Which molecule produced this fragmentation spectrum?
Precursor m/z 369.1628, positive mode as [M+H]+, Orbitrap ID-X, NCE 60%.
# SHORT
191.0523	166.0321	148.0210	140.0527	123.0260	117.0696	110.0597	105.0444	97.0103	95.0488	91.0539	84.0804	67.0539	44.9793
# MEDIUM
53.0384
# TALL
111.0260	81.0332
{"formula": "C21H24N2O2S", "groups": "urea; benzene ring; furan; thiophene", "smiles": "O=C(NCCCc1ccccc1)N(CCc1cccs1)Cc1ccco1"}
